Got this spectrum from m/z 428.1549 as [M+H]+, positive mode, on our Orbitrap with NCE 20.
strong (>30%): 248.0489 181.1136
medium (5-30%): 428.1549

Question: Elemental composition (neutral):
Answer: C21H22FN5O2S
Question: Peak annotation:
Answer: 248.0489 C11H10N3O2S+, 181.1136 C10H14FN2+
Question: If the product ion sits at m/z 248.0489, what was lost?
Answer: C10H13FN2
Question: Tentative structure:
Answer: CCc1nc2sc(C(c3ccco3)N3CCN(c4ccccc4F)CC3)c(O)n2n1
